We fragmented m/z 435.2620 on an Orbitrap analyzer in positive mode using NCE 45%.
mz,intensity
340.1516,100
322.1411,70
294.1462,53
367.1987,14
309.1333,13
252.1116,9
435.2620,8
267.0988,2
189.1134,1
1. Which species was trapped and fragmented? [M+H]+
2. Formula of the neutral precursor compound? C23H30N8O
3. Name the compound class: Diazinanes / Piperazines
4. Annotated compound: Ribociclib
5. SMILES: CN(C)C(=O)c1cc2cnc(Nc3ccc(N4CCNCC4)cn3)nc2n1C1CCCC1
